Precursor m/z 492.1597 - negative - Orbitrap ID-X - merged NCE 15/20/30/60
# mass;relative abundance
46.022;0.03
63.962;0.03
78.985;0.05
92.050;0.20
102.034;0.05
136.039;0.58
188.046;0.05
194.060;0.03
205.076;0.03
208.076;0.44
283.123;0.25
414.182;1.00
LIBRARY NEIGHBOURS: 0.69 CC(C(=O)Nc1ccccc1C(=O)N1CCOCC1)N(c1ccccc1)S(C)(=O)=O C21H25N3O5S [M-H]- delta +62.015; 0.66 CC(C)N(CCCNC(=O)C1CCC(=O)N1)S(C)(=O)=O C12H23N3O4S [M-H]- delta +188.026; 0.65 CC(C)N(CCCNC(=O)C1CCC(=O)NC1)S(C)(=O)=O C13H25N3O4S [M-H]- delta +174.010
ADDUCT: [M-H]-
NEUTRAL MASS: 493.1671
CANDIDATE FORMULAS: C26H27N3O5S (-0.3 ppm), C19H29F6N3OS2 (+2.7 ppm), C19H32N3O8PS (+4.5 ppm); 158 CHNOPSFCl formulas within 5 ppm
FORMULA: C26H27N3O5S
SMILES: CS(=O)(=O)N(Cc1ccccc1)c1ccccc1C(=O)Nc1ccccc1C(=O)N1CCOCC1
NAME: 2-[benzyl(methylsulfonyl)amino]-N-[2-(4-morpholinylcarbonyl)phenyl]benzamide
